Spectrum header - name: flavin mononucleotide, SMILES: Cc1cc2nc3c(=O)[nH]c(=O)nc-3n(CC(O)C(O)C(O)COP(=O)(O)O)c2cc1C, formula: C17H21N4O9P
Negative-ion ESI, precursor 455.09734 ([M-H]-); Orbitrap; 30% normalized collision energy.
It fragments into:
m/z 78.95850 (I 37)(O3P-) m/z 96.96905 (I 100)(H2O4P-) m/z 138.97954 (I 6)(C2H4O5P-) m/z 199.00041 (I 15) m/z 213.01604 (I 16) m/z 241.07224 (I 6) m/z 255.08797 (I 9) m/z 455.09671 (I 2)(C17H20N4O9P-)
